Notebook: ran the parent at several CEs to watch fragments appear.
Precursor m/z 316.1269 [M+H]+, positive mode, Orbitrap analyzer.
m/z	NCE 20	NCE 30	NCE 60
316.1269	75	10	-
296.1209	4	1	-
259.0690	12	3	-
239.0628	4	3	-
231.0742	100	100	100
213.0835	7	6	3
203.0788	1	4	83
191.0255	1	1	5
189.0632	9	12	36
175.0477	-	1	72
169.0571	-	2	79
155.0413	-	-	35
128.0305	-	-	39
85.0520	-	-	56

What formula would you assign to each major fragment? 259.0690 C11H10F3N2O2+, 231.0742 C10H10F3N2O+, 203.0788 C9H10F3N2+, 189.0632 C8H8F3N2+, 175.0477 C7H6F3N2+, 169.0571 C8H7F2N2+, 155.0413 C7H5F2N2+, 128.0305 C6H4F2N+. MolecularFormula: C14H16F3N3O2. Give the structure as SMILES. O=C(NC1CC1)C1CN(c2ncccc2C(F)(F)F)CCO1.
